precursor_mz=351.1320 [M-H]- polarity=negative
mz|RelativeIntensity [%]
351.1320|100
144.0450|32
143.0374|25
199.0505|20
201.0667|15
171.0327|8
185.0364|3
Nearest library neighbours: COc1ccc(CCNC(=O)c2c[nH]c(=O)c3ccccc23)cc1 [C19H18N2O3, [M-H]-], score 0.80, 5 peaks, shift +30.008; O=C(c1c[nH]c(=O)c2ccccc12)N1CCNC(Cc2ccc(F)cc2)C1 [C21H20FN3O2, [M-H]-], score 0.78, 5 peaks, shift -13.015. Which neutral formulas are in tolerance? C18H19F3N2O2 (-1.7 ppm), C10H22Cl2N10 (-3.7 ppm), C8H20F4N8OS (-6.9 ppm); 74 CHNOPSFCl formulas within 10 ppm. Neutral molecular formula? C18H19F3N2O2. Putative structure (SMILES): CN(C(=O)c1c[nH]c(=O)c2ccccc12)C1CCC(C(F)(F)F)CC1. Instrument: Bruker timsTOF Pro 2. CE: 40 eV. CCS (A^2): 189.9.
